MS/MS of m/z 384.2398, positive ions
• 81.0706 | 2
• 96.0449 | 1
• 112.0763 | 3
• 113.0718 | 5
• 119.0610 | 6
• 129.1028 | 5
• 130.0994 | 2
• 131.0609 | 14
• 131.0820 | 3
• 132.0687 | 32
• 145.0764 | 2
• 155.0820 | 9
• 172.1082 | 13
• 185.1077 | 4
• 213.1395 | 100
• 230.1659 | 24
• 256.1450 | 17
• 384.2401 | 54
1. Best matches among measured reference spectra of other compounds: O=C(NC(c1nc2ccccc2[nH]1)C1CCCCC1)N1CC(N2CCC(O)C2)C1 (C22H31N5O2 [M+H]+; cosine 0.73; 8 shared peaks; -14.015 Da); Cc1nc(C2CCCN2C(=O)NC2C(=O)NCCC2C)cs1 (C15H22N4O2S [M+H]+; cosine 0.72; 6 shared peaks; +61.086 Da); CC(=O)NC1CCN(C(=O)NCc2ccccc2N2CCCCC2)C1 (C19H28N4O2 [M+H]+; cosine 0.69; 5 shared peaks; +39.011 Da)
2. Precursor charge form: [M+H]+
3. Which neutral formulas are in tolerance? C21H29N5O2 (+1.0 ppm), C19H34N3O3P (-3.3 ppm), C18H33N5O2S (-7.8 ppm), C16H27F2N9 (-8.4 ppm); 34 CHNOPSFCl formulas within 10 ppm
4. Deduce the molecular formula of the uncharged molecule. C21H29N5O2
5. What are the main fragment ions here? 230.1659 C14H20N3+; 213.1395 C14H17N2+; 132.0687 C8H8N2+
6. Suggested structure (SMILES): CC(=O)N1CC(CNC(=O)NC(c2nc3ccccc3[nH]2)C2CCCCC2)C1
7. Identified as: 3-[(1-acetylazetidin-3-yl)methyl]-1-[(1H-1,3-benzodiazol-2-yl)(cyclohexyl)methyl]urea
8. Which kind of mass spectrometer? Bruker timsTOF Pro 2
9. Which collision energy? stepped 20/40/60 eV
10. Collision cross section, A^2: 193.1
